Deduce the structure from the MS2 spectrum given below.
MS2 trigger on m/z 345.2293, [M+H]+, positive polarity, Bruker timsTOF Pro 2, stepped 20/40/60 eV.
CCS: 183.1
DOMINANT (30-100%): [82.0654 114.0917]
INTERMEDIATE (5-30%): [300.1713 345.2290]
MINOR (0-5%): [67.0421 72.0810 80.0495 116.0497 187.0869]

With [M+H]+ as the ion type, we get M = 345.2293 - 1.0073 = 344.2220.
Neutral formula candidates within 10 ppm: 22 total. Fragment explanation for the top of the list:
C16H29FN4O3 -1.0 ppm, 93%
C19H28N4O2 +2.3 ppm, 100%
C17H33N2O3P -2.5 ppm, 93%
C18H33ClN2O2 -3.0 ppm, 93%
C12H25FN10O +6.8 ppm, 93%
The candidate C19H28N4O2 wins on explained fragment intensity; error +2.3 ppm, RDBE 8.
Which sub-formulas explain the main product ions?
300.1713 C17H22N3O2+, loss of dimethylamine or ethylamine (C2H7N)
187.0869 C11H11N2O+, loss of C8H18N2O
114.0917 C6H12NO+, loss of C13H17N3O
82.0654 C5H8N+, loss of C14H21N3O2
67.0421 C4H5N+, loss of C15H24N3O2
Substructure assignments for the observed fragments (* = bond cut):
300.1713 *CCN(Cc1cccc(C#N)c1)C(=O)C1CC(OC)CN1C
187.0869 *CCN(Cc1cccc(C#N)c1)C(*)=O
114.0917 *C1CC(OC)CN1C
82.0654 *C1CC(*)N(C)C1
It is (2S,4S)-N-[(3-cyanophenyl)methyl]-N-[2-(dimethylamino)ethyl]-4-methoxy-1-methylpyrrolidine-2-carboxamide, C19H28N4O2; SMILES string COC1CC(C(=O)N(CCN(C)C)Cc2cccc(C#N)c2)N(C)C1.
